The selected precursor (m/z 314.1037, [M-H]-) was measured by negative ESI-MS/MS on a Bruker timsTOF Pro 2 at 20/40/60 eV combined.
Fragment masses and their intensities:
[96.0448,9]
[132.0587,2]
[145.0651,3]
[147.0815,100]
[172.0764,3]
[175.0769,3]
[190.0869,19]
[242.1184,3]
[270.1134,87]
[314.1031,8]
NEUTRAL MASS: 315.1107
PRECURSOR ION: C17H16NO5-
FRAGMENTS: 270.1134 C16H16NO3-, 190.0869 C11H12NO2-, 147.0815 C10H11O-, 145.0651 C10H9O-, 96.0448 C5H6NO-
NEUTRAL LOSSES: CO2 (carbon dioxide) to 270.1134
FORMULA: C17H17NO5
RDBE: 10
GROUPS: carboxylic acid; amide; benzene ring; furan
SMILES: Cc1cc2c(cc1C)OC(C(=O)NCc1ccc(C(=O)O)o1)C2
NAME: 5-{[(5,6-dimethyl-2,3-dihydro-1-benzofuran-2-yl)formamido]methyl}furan-2-carboxylic acid
